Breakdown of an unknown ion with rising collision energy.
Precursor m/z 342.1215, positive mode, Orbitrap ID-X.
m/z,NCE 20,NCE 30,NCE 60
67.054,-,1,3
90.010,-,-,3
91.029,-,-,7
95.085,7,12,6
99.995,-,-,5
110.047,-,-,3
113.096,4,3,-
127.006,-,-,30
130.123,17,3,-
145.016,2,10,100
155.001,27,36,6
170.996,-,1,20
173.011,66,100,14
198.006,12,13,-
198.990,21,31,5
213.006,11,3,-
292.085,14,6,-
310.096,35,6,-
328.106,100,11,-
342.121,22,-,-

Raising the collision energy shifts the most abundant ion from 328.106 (C14H19ClN3O4+) to 145.016 (C5H6ClN2O+).
- Adduct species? [M+H]+
- Note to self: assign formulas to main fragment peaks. 328.106 C14H19ClN3O4+, 310.096 C14H17ClN3O3+, 292.085 C14H15ClN3O2+, 213.006 C8H6ClN2O3+, 198.990 C7H4ClN2O3+, 198.006 C7H5ClN3O2+, 173.011 C6H6ClN2O2+, 170.996 C6H4ClN2O2+
- What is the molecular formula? C15H20ClN3O4
- Structural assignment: C1CCC(C)OC1CNC(=O)Nc1cnc(C(=O)OC)c(Cl)c1
